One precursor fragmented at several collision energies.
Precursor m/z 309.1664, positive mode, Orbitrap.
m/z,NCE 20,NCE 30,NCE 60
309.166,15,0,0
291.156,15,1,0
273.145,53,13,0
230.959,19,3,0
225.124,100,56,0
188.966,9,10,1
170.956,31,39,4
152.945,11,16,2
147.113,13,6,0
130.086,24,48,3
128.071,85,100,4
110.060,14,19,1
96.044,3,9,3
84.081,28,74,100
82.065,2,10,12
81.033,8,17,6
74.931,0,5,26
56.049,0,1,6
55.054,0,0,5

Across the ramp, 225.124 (C11H17N2O3+) is the base peak at the low end and 84.081 (C5H10N+) at the high end.
What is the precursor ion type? [M+H]+. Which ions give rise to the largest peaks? 291.156 C12H23N2O6+; 273.145 C12H21N2O5+; 225.124 C11H17N2O3+; 147.113 C6H15N2O2+; 130.086 C6H12NO2+; 128.071 C6H10NO2+; 110.060 C6H8NO+; 84.081 C5H10N+. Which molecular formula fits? C12H24N2O7. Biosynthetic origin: Carbohydrates > Aminosugars and aminoglycosides. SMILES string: NC(CCCCNCC(=O)C(O)C(O)C(O)CO)C(=O)O. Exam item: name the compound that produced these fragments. fructosyl-lysine.
